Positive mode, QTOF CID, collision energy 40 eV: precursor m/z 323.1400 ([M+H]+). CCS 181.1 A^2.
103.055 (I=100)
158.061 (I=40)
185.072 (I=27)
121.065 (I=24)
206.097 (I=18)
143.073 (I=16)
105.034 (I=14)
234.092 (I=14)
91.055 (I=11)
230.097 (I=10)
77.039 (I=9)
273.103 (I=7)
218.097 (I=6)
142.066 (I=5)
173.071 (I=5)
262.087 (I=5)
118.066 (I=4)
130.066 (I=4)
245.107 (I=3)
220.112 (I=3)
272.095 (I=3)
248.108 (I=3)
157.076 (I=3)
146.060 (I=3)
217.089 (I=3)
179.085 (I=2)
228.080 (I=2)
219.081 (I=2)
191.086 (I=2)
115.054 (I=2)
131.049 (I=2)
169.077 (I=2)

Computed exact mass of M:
322.1317
Which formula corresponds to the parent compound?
C19H18N2O3
Sum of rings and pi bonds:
12
What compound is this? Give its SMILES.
COC(C(=O)NCc1ncc(-c2ccccc2)o1)c1ccccc1
What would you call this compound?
(2R)-2-methoxy-2-phenyl-N-[(5-phenyl-1,3-oxazol-2-yl)methyl]acetamide
